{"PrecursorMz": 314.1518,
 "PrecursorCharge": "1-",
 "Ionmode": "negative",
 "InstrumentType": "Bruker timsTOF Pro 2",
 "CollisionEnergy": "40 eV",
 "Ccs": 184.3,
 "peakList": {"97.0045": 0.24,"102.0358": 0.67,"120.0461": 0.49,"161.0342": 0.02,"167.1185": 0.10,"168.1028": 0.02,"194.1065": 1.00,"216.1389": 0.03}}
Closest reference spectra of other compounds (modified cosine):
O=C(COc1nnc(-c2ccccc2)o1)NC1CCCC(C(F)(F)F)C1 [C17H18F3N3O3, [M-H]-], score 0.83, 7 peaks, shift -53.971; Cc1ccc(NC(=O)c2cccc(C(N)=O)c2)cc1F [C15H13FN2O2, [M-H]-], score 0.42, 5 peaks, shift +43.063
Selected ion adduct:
[M-H]-
Monoisotopic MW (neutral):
315.1583
Candidate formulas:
C9H23ClFN7O2 (+1.6 ppm), C17H21N3O3 (+2.5 ppm), C14H25ClF3NO (+4.4 ppm); 33 CHNOPSFCl formulas within 10 ppm
Formula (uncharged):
C17H21N3O3
Q: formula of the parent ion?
C17H20N3O3-
Determine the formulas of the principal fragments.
97.0045 C3HN2O2-
Groups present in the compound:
amide, benzene ring
Connectivity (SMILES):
O=C(COc1nnc(-c2ccccc2)o1)NC1CCCCCC1
